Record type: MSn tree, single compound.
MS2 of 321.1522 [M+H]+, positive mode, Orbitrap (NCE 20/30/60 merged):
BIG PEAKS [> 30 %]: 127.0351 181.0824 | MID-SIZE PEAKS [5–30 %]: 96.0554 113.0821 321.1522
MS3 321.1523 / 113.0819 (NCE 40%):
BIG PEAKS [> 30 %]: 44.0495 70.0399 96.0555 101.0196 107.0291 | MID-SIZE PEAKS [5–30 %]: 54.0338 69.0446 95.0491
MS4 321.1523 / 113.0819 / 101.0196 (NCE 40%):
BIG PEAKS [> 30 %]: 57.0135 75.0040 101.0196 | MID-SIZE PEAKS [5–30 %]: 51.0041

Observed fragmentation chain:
C16H19F2N4O+, minus C12H10F2O gives C4H9N4+
1. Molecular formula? C16H18F2N4O
2. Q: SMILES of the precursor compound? CC(NC(=O)C1(c2ccc(F)cc2F)CCCC1)c1ncn[nH]1
